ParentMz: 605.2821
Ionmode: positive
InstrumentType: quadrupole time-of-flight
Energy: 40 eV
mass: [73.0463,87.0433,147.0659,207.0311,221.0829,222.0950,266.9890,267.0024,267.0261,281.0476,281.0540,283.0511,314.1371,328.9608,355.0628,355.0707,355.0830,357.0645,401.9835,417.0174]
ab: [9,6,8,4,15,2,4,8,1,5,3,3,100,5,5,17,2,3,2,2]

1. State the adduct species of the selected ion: [2M+Na]+
2. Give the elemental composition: C16H21NO4
3. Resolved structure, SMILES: C1CN(C(=O)CCCOc2cccc(C)c2)CC1C(=O)O
